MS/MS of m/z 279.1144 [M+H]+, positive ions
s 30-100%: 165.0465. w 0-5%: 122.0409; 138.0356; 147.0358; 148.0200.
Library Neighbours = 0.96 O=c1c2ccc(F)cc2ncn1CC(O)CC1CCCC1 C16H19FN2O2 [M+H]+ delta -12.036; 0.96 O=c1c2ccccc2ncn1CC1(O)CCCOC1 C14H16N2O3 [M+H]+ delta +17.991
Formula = C14H15FN2O3
Rdbe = 8
Groups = alcohol; benzene ring; pyrimidine; aryl fluoride
Name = 6-fluoro-3-[(3-hydroxyoxan-3-yl)methyl]-3,4-dihydroquinazolin-4-one
Smiles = C1(O)(Cn2cnc3ccc(F)cc3c2=O)CCCOC1
Instrument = Bruker timsTOF Pro 2
Collision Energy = 40 eV
Ccs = 160.3
